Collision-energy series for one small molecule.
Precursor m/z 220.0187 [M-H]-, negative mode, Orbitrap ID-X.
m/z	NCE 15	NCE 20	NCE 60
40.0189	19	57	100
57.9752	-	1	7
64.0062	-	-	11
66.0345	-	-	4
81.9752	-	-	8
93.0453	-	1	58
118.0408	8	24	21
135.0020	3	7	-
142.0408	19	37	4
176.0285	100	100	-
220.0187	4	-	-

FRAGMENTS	176.0285 C8H6N3S-, 93.0453 C5H5N2-
FORMULA	C9H7N3O2S
SMILES	c1ccnc(Nc2nc(C(=O)O)cs2)c1
